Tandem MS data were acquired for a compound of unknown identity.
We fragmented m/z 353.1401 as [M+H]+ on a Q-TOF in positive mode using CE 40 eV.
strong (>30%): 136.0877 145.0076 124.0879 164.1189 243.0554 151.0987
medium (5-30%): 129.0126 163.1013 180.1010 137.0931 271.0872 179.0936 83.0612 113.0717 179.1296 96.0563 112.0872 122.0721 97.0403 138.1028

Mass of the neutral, [M+H]+ basis: 353.1401 - 1.0073 = 352.1328 Da
84 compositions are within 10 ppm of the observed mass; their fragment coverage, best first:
C11H21FN6O4S -0.2 ppm, 100%
C12H25N4O4PS -1.7 ppm, 100%
C14H20N6O3S +3.0 ppm, 100%
C12H22FN4O5P +4.7 ppm, 100%
Result: C14H20N6O3S (+3.0 ppm, RDBE 8). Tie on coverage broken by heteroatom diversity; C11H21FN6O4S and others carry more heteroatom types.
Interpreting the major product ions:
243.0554 C8H11N4O3S+, loss of C6H10N2
164.1189 C9H14N3+, loss of C5H7N3O3S
145.0076 C4H5N2O2S+, loss of C10H16N4O
136.0877 C7H10N3+, loss of C7H11N3O3S
124.0879 C6H10N3+, loss of C8H11N3O3S
Substructures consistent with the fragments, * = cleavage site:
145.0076 *S(=O)(=O)c1ccnn1C
136.0877 *CCN(*)c1ccnn1CC
124.0879 *CN(*)c1ccnn1CC
Verdict: CCn1nccc1N1CCCC(NS(=O)(=O)c2ccnn2C)C1=O (formula C14H20N6O3S).
